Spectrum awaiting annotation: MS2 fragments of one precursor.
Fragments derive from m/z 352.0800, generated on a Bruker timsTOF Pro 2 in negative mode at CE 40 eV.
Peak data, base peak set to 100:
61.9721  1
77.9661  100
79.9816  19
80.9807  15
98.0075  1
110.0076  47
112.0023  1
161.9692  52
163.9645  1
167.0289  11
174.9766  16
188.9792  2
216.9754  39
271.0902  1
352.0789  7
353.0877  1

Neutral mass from [M-H]-: 352.0800 + 1.0073 = 353.0873 Da.
Filtering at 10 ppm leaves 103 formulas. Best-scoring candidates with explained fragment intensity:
C15H19N3O3S2 +1.4 ppm, 100%
C12H15ClF3N5O2 +1.8 ppm, 99%
C12H20FN3O4S2 -1.8 ppm, 100%
Parsimony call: C15H19N3O3S2 (+1.4 ppm, RDBE 8) beats C12H20FN3O4S2, which covers the fragments equally but needs more heteroatom kinds.
How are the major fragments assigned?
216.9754 C6H5N2O3S2-, loss of C9H13N
174.9766 C5H5NO2S2-, loss of C10H13N2O
161.9692 C4H4NO2S2-, loss of C11H14N2O
110.0076 C5H4NS-, loss of C10H14N2O3S
80.9807 C4HS-, loss of C11H17N3O3S
79.9816 H2NO2S-, loss of C15H16N2OS
77.9661 NO2S-, loss of C15H18N2OS
Substructure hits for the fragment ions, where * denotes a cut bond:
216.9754 *C(=O)NCc1ccc(S(N)(=O)=O)s1
174.9766 *Cc1ccc(S(N)(=O)=O)s1
161.9692 *c1ccc(S(N)(=O)=O)s1
110.0076 *NCc1ccc(*)s1
The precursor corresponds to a C15H19N3O3S2 species with structure Cc1ccc(CN(C)C(=O)NCc2ccc(S(N)(=O)=O)s2)cc1.
